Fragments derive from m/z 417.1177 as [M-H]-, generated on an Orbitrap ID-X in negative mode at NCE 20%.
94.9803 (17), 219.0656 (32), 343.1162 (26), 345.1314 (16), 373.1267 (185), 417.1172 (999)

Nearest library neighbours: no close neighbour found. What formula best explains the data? C21H22O9. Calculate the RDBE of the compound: 11. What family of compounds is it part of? Lignans, neolignans and related compounds > Aryltetralin lignans. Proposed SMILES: COc1cc(C2c3cc4c(c(O)c3CC(CO)C2C(=O)O)OCO4)cc(OC)c1O.
